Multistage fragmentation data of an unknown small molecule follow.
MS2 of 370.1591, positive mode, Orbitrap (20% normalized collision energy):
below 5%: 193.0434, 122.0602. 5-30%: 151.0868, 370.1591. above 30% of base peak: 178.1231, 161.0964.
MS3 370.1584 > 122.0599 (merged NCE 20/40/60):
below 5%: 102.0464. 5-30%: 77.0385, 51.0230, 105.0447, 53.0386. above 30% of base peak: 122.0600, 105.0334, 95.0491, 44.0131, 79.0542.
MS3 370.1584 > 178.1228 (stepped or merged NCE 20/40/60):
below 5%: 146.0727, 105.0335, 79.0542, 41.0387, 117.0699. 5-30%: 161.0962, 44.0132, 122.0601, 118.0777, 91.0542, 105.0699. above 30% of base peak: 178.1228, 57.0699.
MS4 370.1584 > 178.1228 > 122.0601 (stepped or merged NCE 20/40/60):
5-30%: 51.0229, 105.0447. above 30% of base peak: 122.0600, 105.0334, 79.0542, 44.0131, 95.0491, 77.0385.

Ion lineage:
C20H24N3O2S+ -(C13H16N2OS)-> C7H8NO+
C20H24N3O2S+ -(C9H8N2OS)-> C11H16NO+ -(C4H8)-> C7H8NO+
So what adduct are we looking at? [M+H]+
Best-fit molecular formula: C20H23N3O2S
What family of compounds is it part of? Benzene and substituted derivatives / N-phenylthioureas
Identify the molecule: Tenovin-1
SMILES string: CC(=O)Nc1ccc(NC(=S)NC(=O)c2ccc(C(C)(C)C)cc2)cc1
